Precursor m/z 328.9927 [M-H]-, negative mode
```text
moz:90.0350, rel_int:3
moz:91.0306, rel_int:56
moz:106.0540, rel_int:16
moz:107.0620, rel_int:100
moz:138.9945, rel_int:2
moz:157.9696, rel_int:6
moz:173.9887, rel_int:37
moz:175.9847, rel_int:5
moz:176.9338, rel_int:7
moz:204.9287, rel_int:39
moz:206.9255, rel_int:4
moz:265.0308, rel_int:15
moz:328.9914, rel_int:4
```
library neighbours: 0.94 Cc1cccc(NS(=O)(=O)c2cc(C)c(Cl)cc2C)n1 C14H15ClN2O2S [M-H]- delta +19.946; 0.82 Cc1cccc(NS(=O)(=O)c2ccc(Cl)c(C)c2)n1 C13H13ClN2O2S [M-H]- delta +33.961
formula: C13H12Cl2N2O2S
fragments: 204.9287 C7H3Cl2OS-; 176.9338 C6H3Cl2S-; 157.9696 C7H4Cl2-; 107.0620 C6H7N2-; 106.0540 C6H6N2-; 91.0306 C5H3N2-
smiles: Cc1cccc(NS(=O)(=O)c2cc(Cl)c(Cl)cc2C)n1
instrument: Bruker timsTOF Pro 2
collision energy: 40 eV
ccs: 166.8
